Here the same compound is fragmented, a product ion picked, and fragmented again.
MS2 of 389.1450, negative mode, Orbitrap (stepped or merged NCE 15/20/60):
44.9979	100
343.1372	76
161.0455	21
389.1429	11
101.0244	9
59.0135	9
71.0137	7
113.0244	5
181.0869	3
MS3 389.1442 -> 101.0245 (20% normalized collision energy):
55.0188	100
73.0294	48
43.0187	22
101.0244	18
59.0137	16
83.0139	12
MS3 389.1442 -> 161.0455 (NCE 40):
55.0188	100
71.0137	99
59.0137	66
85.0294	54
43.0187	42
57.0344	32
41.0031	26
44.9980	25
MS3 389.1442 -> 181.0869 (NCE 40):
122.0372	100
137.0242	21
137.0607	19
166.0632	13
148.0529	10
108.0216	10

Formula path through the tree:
C17H25O10- -(C13H20O7)-> C4H5O3-
C17H25O10- -(C11H16O5)-> C6H9O5-
C17H25O10- -(C7H12O7)-> C10H13O3-
Question: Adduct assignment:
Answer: [M+HCOO]-
Question: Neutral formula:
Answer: C16H24O8
Question: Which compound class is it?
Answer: Organooxygen compounds / Carbohydrates and carbohydrate conjugates
Question: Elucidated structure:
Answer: COc1ccc(C(O)C(C)OC2OC(CO)C(O)C(O)C2O)cc1
Question: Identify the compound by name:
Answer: (-)-erythro-Anethole glycol 2-glucoside
